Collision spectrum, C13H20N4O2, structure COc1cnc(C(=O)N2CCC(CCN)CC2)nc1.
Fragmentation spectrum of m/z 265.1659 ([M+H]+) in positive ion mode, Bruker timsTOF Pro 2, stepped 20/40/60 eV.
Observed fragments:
**low abundance [up to 5%]** 127.051 166.062 [C7H8N3O2+] 204.114 [C11H14N3O+]
**less abundant [5 to 30%]** 112.113 [C7H14N+] 248.141 [C13H18N3O2+] 82.029 [C4H4NO+] 154.062 [C6H8N3O2+]
**abundant [over 30%]** 265.167 [C13H21N4O2+] 109.040 [C5H5N2O+] 137.035 [C6H5N2O2+]
CCS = 160.9
